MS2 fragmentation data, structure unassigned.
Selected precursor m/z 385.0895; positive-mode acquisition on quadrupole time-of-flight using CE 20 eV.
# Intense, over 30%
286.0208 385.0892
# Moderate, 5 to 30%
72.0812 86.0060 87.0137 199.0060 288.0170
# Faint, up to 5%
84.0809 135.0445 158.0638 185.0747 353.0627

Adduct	[M+H]+
Formula	C16H20N2O5S2
Smiles	COC(=O)c1cccc(S(=O)(=O)N2CSCC2C(=O)N(C)C2CC2)c1
